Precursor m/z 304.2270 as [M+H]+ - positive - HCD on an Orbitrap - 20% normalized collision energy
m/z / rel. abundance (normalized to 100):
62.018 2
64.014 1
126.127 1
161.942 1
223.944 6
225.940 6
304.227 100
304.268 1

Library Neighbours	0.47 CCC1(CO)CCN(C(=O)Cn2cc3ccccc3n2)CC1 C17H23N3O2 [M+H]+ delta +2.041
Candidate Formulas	C19H29NO2 (-0.3 ppm), C14H30ClN5 (+2.5 ppm), C12H26FN7O (+4.7 ppm); 5 CHNOPSFCl formulas within 5 ppm
Formula	C19H29NO2
Smiles	O(CC(O)CN1C(C)CCCC1C)c1ccccc1CC=C
Name	1-(2,6-dimethylpiperidyl)-3-(2-prop-2-enylphenoxy)propan-2-ol
